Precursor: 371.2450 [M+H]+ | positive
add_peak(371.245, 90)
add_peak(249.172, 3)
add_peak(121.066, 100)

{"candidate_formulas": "C19H35N2O3P (-2.2 ppm), C21H30N4O2 (+2.3 ppm), C16H30F4N4O (+5.8 ppm); 36 CHNOPSFCl formulas within 10 ppm", "formula": "C21H30N4O2", "fragments": "249.172 C13H21N4O+, 121.066 C8H9O+", "diagnostic_ions": "121.066 = methoxybenzyl", "groups": "amide, methoxy, tertiary amine, benzene ring, piperidine, pyrazole", "smiles": "CCCn1cc(C(=O)NCC2CCN(Cc3ccc(OC)cc3)CC2)cn1", "instrument": "Bruker timsTOF Pro 2", "collision_energy": "20 eV", "ccs": "197.2"}
